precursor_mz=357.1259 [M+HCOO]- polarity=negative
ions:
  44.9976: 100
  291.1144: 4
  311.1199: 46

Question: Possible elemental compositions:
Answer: C18H17FN2O2 (+0.9 ppm), C15H21ClF4 (+2.9 ppm), C13H18ClFN6 (+3.7 ppm); 22 CHNOPSFCl formulas within 5 ppm
Question: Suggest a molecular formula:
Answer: C18H17FN2O2
Question: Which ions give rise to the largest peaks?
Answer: 311.1199 C18H16FN2O2-; 291.1144 C18H15N2O2-
Question: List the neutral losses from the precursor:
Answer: CH2O2 (formic acid from the adduct) to 311.1199
Question: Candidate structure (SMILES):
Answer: O=C(NCC1CC(=O)N(c2ccccc2)C1)c1ccccc1F
Question: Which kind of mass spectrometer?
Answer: Orbitrap ID-X
Question: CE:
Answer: NCE 20%
